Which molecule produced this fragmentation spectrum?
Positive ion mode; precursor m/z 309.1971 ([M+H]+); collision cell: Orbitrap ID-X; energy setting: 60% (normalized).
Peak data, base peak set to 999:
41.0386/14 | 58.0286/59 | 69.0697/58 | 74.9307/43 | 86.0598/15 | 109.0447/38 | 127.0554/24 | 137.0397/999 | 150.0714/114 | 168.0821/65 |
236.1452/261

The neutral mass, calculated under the [M+H]+ assumption, is 309.1971 - 1.0073 = 308.1898 Da.
Formula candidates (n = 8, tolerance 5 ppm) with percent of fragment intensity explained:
C17H25FN2O2 -0.6 ppm, 97%
C12H26ClFN6 +2.2 ppm, 83%
C20H24N2O +3.1 ppm, 9%
C14H26F2N2O3 -4.3 ppm, 24%
C10H22F2N8O +4.4 ppm, 26%
m/z 58.0286: C2H4NO+ (C17H25FN2O2); unassigned (C12H26ClFN6).
Given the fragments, C17H25FN2O2 is the most plausible formula (-0.6 ppm; RDBE 6).
Assigned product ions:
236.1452 C14H19FNO+, loss of C3H7NO
168.0821 C9H11FNO+, loss of C8H15NO
150.0714 C9H9FN+, loss of C8H17NO2
137.0397 C8H6FO+, loss of C9H20N2O
58.0286 C2H4NO+, loss of C15H22FNO
Candidate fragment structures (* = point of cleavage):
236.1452 *CC(C(C)C)N(C)C(=O)c1ccc(F)c(C)c1
168.0821 *N(C)C(=O)c1ccc(F)c(C)c1
137.0397 *C(=O)c1ccc(F)c(C)c1
58.0286 *C(=O)N(*)C
Classification: Benzene and substituted derivatives / Toluenes
Identification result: CCR2 antagonist 3 (C17H25FN2O2) with SMILES Cc1cc(C(=O)N(C)C(CN2CC(O)C2)C(C)C)ccc1F.
